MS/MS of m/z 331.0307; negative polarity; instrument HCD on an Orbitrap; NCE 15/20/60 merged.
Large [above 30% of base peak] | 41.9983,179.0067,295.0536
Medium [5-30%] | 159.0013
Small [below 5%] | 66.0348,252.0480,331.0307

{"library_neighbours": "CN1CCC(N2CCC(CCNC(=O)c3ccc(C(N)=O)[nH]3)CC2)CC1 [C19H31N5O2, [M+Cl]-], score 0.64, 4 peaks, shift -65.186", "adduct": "[M+Cl]-", "neutral_mass": "296.0620", "formula": "C10H11F3N2O5", "fragments": "295.0536 C10H10F3N2O5-; 159.0013 C5HF2N2O2-; 41.9983 CNO-", "smiles": "O=c1[nH]c(=O)n(C2CC(O)C(CO)O2)cc1C(F)(F)F", "name": "Trifluridine"}
